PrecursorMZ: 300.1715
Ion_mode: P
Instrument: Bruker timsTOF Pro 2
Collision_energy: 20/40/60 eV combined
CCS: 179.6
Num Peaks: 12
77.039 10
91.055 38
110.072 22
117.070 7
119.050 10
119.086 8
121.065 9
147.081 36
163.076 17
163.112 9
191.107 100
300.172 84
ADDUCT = [M+H]+
NEUTRAL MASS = 299.1634
FORMULA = C17H21N3O2
PRECURSOR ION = C17H22N3O2+
FRAGMENTS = 191.107 C12H15O2+, 163.076 C10H11O2+, 147.081 C10H11O+, 110.072 C5H8N3+, 91.055 C7H7+
SMILES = CCOc1cc2c(cc1CNc1ccnc(C)n1)OC(C)C2
NAME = N-[(5-ethoxy-2-methyl-2,3-dihydro-1-benzofuran-6-yl)methyl]-2-methylpyrimidin-4-amine
